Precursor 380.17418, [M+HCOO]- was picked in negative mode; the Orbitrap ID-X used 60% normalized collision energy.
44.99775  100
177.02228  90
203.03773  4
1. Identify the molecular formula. C18H26ClN3O
2. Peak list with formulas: 203.03773 C11H8ClN2-; 177.02228 C9H6ClN2-
3. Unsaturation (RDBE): 7
4. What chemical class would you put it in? Organoheterocyclic compounds > Quinolines and derivatives > Aminoquinolines and derivatives
5. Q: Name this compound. Hydroxychloroquine
6. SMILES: CCN(CCO)CCCC(C)Nc1ccnc2cc(Cl)ccc12
